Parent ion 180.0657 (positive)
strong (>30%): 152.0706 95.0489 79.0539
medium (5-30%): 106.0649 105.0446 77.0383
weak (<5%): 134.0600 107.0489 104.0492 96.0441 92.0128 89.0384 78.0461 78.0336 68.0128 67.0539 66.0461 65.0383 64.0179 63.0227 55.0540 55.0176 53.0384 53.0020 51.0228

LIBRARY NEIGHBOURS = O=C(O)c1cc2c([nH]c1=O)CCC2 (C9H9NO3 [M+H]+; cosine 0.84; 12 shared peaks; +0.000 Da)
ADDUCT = [M+H]+
FORMULA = C9H9NO3
PRECURSOR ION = C9H10NO3+
NEUTRAL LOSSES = CO (carbon monoxide) to 152.0706
SMILES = O=C(O)c1cc2c(cn1)OCCC2
NAME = 2H,3H,4H-pyrano[2,3-c]pyridine-6-carboxylic acid
INSTRUMENT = Orbitrap ID-X
COLLISION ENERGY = NCE 60
